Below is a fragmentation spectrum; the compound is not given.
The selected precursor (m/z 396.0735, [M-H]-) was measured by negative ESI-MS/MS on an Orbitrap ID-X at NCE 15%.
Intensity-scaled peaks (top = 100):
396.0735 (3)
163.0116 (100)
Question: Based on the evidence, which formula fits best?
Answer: C16H14F3N5O2S
Question: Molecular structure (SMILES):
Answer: Cn1nc(-c2cccs2)cc1C(=O)NCCn1nc(C(F)(F)F)ccc1=O
